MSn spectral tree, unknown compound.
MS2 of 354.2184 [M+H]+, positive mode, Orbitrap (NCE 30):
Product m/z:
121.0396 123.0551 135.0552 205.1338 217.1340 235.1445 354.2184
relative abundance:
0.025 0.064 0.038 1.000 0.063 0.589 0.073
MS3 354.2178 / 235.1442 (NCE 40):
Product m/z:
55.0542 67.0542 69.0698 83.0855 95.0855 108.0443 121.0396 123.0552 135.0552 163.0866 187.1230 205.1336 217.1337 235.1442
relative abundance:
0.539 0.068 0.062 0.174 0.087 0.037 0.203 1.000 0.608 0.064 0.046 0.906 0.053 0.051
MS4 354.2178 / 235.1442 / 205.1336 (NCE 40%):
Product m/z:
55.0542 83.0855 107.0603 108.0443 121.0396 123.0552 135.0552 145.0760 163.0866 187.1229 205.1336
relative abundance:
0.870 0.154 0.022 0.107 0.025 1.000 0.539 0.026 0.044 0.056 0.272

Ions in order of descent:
C21H28N3O2+, minus C8H9N gives C13H19N2O2+, minus CH2O gives C12H17N2O+
Formula	C21H27N3O2
Smiles	CCC(CC)(CO)CNc1ncccc1C(=O)N1CCc2ccccc21
